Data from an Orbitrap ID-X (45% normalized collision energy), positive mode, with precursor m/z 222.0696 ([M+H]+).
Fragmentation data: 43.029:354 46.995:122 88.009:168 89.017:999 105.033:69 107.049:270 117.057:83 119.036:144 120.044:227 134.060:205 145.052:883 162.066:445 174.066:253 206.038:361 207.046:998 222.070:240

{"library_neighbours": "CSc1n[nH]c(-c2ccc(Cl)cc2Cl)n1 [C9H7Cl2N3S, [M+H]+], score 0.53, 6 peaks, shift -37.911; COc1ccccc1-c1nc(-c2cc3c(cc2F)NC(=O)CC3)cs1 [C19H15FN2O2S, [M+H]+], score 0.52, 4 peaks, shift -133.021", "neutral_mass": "221.0623", "formula": "C10H11N3OS", "groups": "methoxy, thioether, benzene ring", "smiles": "COc1ccccc1-c1nc(SC)n[nH]1"}
